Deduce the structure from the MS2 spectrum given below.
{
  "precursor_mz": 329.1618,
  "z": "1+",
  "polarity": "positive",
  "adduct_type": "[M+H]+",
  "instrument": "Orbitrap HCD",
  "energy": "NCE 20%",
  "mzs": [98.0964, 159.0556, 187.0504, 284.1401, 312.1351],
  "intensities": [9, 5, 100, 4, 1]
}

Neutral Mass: 328.1535
Precursor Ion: C17H21N4O3+
Fragments: 187.0504 C10H7N2O2+; 159.0556 C9H7N2O+; 98.0964 C6H12N+
Formula: C17H20N4O3
Smiles: NC(=O)C1(NC(=O)Cn2ncc3ccccc3c2=O)CCCCC1
